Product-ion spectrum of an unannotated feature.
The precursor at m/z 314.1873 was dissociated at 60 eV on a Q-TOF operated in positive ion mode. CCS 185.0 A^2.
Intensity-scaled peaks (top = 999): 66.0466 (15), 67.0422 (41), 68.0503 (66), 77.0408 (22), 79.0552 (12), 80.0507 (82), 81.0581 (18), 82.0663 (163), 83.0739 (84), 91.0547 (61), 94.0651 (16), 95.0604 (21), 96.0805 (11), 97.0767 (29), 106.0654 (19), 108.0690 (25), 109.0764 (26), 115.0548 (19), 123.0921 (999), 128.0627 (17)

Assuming [M+H]+, what neutral mass results? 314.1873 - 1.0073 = 313.1800 Da.
Of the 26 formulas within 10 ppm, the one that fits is C18H23N3O2 (+3.2 ppm, RDBE 9).
Candidate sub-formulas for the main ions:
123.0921 C7H11N2+, loss of C11H13NO2
91.0547 C7H7+, loss of C11H17N3O2
83.0739 C5H9N+, loss of C13H15N2O2
82.0663 C5H8N+, loss of C13H16N2O2
80.0507 C5H6N+, loss of C13H18N2O2
68.0503 C4H6N+, loss of C14H18N2O2
67.0422 C4H5N+, loss of C14H19N2O2
Hence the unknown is Cc1n[nH]c(C)c1C(C)C(=O)N1CC(CO)(c2ccccc2)C1, corresponding to C18H23N3O2.
